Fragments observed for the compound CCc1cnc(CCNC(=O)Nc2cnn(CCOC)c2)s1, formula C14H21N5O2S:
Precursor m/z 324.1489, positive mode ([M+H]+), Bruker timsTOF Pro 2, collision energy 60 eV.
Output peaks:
| mz | I | annotation |
| --- | --- | --- |
| 81.0454 | 4 | C4H5N2+ |
| 83.0615 | 5 | C4H7N2+ |
| 85.0113 | 12 |  |
| 87.0271 | 33 |  |
| 112.0223 | 17 | C5H6NS+ |
| 113.0297 | 16 | C5H7NS+ |
| 125.0299 | 56 | C6H7NS+ |
| 127.0456 | 17 | C6H9NS+ |
| 128.0532 | 57 | C6H10NS+ |
| 140.0534 | 100 | C7H10NS+ |
